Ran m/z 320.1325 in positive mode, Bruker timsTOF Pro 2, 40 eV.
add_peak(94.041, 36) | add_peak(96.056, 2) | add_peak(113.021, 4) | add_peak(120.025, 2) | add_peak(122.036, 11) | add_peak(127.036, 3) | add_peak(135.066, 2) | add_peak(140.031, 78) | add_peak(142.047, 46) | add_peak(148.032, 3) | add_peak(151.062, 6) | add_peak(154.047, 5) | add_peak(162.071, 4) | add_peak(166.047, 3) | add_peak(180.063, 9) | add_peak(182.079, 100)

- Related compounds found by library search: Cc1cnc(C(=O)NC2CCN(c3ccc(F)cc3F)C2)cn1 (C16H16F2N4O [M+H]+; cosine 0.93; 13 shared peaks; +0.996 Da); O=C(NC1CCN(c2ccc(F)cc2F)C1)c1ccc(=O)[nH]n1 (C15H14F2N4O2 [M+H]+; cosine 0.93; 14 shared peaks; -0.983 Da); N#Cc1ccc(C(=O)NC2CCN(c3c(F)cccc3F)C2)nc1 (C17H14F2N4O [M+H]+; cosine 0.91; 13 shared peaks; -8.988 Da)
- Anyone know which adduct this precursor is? [M+H]+
- If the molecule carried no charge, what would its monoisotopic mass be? 319.1245
- Which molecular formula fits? C15H15F2N5O
- What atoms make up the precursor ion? C15H16F2N5O+
- Determine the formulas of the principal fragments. 182.079 C10H10F2N+, 142.047 C7H6F2N+, 140.031 C7H4F2N+
- Molecular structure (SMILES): Nc1nccnc1C(=O)NC1CCN(c2ccc(F)cc2F)C1
- Any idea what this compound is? 3-amino-N-[1-(2,4-difluorophenyl)pyrrolidin-3-yl]pyrazine-2-carboxamide
